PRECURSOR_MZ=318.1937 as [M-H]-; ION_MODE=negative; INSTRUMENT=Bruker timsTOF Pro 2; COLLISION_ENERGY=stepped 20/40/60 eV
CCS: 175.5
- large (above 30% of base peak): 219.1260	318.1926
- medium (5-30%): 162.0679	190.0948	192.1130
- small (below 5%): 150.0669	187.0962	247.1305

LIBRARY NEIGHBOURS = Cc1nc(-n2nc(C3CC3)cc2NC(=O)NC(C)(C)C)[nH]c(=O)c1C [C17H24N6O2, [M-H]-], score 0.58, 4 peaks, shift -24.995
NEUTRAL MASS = 319.2008
CANDIDATE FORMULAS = C16H25N5O2 (+0.5 ppm), C16H33NOS2 (+1.9 ppm), C13H26FN5O3 (-3.1 ppm), C16H30FNO2S (+8.9 ppm); 10 CHNOPSFCl formulas within 10 ppm
FORMULA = C16H25N5O2
SMILES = c1[nH]nc(C2CCCN(CC(=O)N(C)C3CC3)C2)c1NC(C)=O
